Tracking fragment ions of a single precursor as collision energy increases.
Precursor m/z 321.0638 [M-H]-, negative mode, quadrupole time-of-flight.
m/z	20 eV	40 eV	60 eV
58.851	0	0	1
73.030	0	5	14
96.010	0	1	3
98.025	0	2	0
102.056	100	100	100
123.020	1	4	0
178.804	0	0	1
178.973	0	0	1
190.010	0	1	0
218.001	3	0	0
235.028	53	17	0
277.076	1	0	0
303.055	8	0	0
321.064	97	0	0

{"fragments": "235.028 C11H8ClN2O2-, 102.056 C4H8NO2-, 73.030 C3H5O2-", "formula": "C15H15ClN2O4", "smiles": "CC(CNC(=O)Cc1coc(-c2ccc(Cl)cc2)n1)C(=O)O", "name": "3-{2-[2-(4-chlorophenyl)-1,3-oxazol-4-yl]acetamido}-2-methylpropanoic acid"}
